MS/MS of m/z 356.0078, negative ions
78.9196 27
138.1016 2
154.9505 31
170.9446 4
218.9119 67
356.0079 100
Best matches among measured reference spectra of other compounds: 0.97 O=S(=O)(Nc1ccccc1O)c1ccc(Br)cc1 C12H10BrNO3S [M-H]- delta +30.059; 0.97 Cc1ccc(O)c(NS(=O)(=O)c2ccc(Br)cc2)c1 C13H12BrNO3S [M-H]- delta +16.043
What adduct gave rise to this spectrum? [M-H]-
Which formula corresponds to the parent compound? C13H16BrN3O2S
Contained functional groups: sulfonamide; benzene ring; pyrazole; aryl bromide
Predicted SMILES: CC(C)(C)c1cc(NS(=O)(=O)c2ccc(Br)cc2)[nH]n1
Instrument: Bruker timsTOF Pro 2
Collision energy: stepped 20/40/60 eV
CCS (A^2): 175.0
